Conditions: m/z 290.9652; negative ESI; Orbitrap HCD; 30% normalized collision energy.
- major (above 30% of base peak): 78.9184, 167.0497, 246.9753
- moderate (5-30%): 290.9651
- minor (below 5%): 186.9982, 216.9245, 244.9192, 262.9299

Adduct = [M-H]-
Formula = C13H9BrO3
Fragments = 246.9753 C12H8BrO-, 167.0497 C12H7O-, 78.9184 Br-
Neutral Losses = CO2 (carbon dioxide) to 246.9753
Diagnostic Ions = 78.9184 = bromide
Groups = carboxylic acid, phenol, benzene ring, aryl bromide
Name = 3-Bromo-5-phenylsalicylic acid
Smiles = O=C(O)c1cc(-c2ccccc2)cc(Br)c1O
